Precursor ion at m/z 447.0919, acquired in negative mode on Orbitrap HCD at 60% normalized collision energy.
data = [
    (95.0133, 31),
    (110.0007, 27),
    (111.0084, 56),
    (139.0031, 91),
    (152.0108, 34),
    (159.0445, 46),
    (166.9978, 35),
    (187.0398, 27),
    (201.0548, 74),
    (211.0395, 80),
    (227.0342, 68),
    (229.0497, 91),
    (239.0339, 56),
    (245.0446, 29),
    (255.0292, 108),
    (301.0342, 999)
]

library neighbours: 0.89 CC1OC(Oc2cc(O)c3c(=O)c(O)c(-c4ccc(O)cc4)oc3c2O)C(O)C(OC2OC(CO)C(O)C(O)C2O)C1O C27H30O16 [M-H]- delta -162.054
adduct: [M-H]-
neutral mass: 448.1006
candidate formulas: C24H18FN2O4P (+0.8 ppm), C14H25FN2O9S2 (+1.4 ppm), C22H19ClF2N2O4 (-2.2 ppm), C21H20O11 (-3.1 ppm), C21H11F3N8O (-3.6 ppm); 175 CHNOPSFCl formulas within 5 ppm
formula: C21H20O11
class: Phenylpropanoids and polyketides > Flavonoids > Flavonoid glycosides
smiles: CC1OC(Oc2cc(O)c3c(=O)c(O)c(-c4ccc(O)cc4)oc3c2O)C(O)C(O)C1O
name: Rhodionin
reported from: Rhodiola rosea, Rhodiola crenulata and 1 more
